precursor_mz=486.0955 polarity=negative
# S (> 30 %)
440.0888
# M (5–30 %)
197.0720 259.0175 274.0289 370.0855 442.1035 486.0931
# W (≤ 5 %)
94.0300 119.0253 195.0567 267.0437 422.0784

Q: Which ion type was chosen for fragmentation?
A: [M+HCOO]-
Q: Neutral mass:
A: 441.0970
Q: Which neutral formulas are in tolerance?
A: C19H18F3N3O4S (+0.6 ppm), C12H22ClF2N3O10 (+2.5 ppm), C14H27ClF2NO6PS (+4.5 ppm), C12H18ClF6N7S (+8.1 ppm); 277 CHNOPSFCl formulas within 10 ppm
Q: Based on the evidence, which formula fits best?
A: C19H18F3N3O4S
Q: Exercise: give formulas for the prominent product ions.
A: 442.1035 C19H19F3N3O4S-; 440.0888 C19H17F3N3O4S-; 274.0289 C12H8N3O3S-; 197.0720 C12H9N2O-
Q: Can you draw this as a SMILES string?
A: O=S(=O)(c1cnc2onc(-c3ccccc3)c2c1)N1CCC(C(O)C(F)(F)F)CC1
Q: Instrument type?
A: Bruker timsTOF Pro 2
Q: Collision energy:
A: 20/40/60 eV combined
Q: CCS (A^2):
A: 197.1
